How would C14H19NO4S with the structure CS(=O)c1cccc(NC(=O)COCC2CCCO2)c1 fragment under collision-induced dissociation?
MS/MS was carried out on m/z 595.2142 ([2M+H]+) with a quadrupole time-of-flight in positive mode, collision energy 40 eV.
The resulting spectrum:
73.0649 (4), 83.0495 (4), 85.0657 (18), 115.0756 (51), 214.0533 (56), 298.1119 (100)
CCS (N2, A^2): 236.6
